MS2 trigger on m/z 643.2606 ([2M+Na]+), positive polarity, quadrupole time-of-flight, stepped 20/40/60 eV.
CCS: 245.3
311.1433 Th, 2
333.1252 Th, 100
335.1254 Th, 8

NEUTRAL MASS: 310.1351
FORMULA: C15H22N2O3S
